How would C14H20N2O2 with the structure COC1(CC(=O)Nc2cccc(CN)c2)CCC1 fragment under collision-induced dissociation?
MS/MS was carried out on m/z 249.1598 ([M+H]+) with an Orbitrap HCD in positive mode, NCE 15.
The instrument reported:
strong (>30%): 232.1333 [C14H18NO2+] 202.1227 [C13H16NO+] 200.1071 [C13H14NO+]
medium (5-30%): 249.1599 [C14H21N2O2+] 217.1338 [C13H17N2O+] 160.1121 [C11H14N+] 158.0965 [C11H12N+] 134.0601 [C8H8NO+] 85.0648 [C5H9O+] 69.0698 [C5H9+]
weak (<5%): 172.1122 [C12H14N+] 172.0759 [C11H10NO+] 106.0652 [C7H8N+]
